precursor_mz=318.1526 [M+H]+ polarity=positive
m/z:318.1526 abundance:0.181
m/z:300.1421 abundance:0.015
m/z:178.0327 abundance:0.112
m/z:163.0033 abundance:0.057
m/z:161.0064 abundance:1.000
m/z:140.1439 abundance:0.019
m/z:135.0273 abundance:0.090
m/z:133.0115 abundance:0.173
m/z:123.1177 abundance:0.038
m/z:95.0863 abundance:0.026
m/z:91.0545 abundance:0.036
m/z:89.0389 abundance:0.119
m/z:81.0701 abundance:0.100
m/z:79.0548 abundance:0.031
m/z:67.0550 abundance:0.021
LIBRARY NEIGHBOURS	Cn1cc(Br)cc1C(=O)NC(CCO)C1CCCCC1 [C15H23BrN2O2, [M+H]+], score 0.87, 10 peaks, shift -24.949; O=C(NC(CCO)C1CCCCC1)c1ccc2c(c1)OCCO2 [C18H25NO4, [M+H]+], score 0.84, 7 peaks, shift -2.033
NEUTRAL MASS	317.1449
FORMULA	C18H23NO2S
FRAGMENTS	178.0327 C9H8NOS+; 161.0064 C9H5OS+; 135.0273 C8H7S+; 133.0115 C8H5S+; 81.0701 C6H9+
SMILES	CC(CCO)C1(CNC(=O)c2csc3ccccc23)CCC1
INSTRUMENT	Bruker timsTOF Pro 2
COLLISION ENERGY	20/40/60 eV combined
CCS	173.2
